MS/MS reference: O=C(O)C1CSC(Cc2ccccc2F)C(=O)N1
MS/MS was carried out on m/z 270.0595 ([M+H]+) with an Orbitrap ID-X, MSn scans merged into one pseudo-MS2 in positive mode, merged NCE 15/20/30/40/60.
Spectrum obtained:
large at m/z 242.0645,153.0168,270.0595,109.0447,138.0713,58.9949,91.0541.
medium at m/z 118.0650,196.0591,225.0380,86.9898,83.0291.
